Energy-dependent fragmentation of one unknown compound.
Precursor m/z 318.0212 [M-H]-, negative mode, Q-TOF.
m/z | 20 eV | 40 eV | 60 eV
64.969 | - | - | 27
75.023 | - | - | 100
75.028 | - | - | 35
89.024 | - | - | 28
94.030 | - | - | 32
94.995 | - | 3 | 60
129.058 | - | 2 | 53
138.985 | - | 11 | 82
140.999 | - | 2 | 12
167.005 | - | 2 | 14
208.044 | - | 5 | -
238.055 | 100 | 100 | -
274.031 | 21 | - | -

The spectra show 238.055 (C11H12NO3S-) as the strongest signal at low energy, with 75.023 (C6H3-) taking its place at high energy.
- What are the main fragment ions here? 274.031 C11H13ClNO3S-, 238.055 C11H12NO3S-, 167.005 C7H5NO2S-, 138.985 C6H3O2S-, 75.023 C6H3-, 64.969 HO2S-
- Formula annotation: C12H14ClNO5S
- Connectivity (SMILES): CC1(CNS(=O)(=O)c2ccc(C(=O)O)c(Cl)c2)COC1
- Common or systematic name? 2-chloro-4-{[(3-methyloxetan-3-yl)methyl]sulfamoyl}benzoic acid
